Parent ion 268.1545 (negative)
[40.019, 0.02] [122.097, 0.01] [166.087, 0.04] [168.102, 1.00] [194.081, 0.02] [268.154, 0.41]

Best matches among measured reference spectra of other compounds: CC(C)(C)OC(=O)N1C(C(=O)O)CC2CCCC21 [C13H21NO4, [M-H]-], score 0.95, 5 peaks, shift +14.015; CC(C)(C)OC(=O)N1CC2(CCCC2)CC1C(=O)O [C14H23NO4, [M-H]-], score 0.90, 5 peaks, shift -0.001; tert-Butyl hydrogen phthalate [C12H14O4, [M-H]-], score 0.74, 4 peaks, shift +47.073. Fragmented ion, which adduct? [M-H]-. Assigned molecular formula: C14H23NO4. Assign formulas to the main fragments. 168.102 C9H14NO2-; 166.087 C9H12NO2-. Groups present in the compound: carboxylic acid, carbamate, pyrrolidine. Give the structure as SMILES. CC(C)(C)OC(=O)N1C(C(=O)O)CC2CCCCC21. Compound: Boc-L-Octahydroindole-2-carboxylic acid. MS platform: Orbitrap ID-X, MSn scans merged into one pseudo-MS2. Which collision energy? NCE 20/40/45/60 merged.
